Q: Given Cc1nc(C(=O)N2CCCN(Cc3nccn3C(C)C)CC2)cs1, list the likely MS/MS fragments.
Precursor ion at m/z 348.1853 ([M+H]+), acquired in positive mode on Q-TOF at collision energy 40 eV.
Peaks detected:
195.0591:100 123.0922:38 81.0452:28 183.0595:14 238.1019:12 126.0013:9 155.0278:3
